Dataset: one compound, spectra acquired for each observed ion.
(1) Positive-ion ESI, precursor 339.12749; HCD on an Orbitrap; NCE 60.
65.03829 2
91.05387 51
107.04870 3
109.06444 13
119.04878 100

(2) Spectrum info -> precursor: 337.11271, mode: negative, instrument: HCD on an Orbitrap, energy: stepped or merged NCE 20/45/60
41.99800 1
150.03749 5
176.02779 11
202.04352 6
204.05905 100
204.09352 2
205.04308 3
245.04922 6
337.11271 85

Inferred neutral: 338.1202 from 339.12749 as [M+H]+; 338.1200 from 337.11271 as [M-H]-
FORMULA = C18H18N4OS
FRAGMENTS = from the [M-H]- precursor, 245.04922 C11H9N4OS-; 204.05905 C10H10N3S-; 202.04352 C10H8N3S-; 176.02779 C8H6N3S-
SMILES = Cc1ccccc1C(=O)NNc1ncnc2sc3c(c12)CCCC3
